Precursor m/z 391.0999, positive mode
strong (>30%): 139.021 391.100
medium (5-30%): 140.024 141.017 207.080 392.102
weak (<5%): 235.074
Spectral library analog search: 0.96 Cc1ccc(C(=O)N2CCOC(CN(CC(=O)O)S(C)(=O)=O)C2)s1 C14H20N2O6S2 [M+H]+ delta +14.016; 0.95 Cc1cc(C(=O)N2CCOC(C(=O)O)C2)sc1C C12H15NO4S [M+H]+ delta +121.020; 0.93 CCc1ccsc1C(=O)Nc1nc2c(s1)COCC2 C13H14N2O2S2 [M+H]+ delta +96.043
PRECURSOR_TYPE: [M+H]+
Which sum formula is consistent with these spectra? C15H22N2O6S2
Label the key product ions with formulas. 207.080 C7H15N2O3S+; 139.021 C7H7OS+
Write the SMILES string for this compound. Cc1cc(C(=O)N2CCOC(CN(CC(=O)O)S(C)(=O)=O)C2)sc1C
Instrument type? Bruker timsTOF Pro 2
Collision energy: 20 eV
CCS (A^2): 187.1
